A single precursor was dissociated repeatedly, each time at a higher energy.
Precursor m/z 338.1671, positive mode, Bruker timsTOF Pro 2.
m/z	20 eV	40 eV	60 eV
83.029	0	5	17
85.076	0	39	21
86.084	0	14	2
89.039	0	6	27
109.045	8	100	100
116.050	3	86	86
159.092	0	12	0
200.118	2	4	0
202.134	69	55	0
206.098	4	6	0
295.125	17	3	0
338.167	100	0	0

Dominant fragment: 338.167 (C20H21FN3O+) at low energy, 109.045 (C7H6F+) at high energy.
Question: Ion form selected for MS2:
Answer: [M+H]+
Question: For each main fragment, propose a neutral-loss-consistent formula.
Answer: 295.125 C18H16FN2O+; 202.134 C12H16N3+; 159.092 C10H11N2+; 109.045 C7H6F+; 89.039 C7H5+; 86.084 C4H10N2+; 85.076 C4H9N2+
Question: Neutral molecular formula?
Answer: C20H20FN3O
Question: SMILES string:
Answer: N#Cc1ccc(CN2CCN(C(=O)Cc3cccc(F)c3)CC2)cc1
